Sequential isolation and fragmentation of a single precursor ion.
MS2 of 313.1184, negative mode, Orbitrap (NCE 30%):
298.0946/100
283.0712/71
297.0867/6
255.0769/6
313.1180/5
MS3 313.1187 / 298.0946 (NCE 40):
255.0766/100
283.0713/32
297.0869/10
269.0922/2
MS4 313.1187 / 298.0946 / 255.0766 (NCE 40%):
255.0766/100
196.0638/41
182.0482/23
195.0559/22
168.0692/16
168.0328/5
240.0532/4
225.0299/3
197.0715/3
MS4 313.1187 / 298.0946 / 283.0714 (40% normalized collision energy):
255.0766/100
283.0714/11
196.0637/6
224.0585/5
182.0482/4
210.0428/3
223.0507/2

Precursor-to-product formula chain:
C17H17N2O4-, minus CH3 gives C16H14N2O4-, minus C2H3O gives C14H11N2O3-
C17H17N2O4-, minus CH3 gives C16H14N2O4-, minus CH3 gives C15H11N2O4-
Question: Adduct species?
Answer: [M-H]-
Question: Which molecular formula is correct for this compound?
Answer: C17H18N2O4
Question: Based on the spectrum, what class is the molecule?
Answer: Pyridoindoles
Question: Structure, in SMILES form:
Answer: CCc1c(C(=O)OC)ncc2[nH]c3cc(OC)c(OC)cc3c12
Question: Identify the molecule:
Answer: DMCM
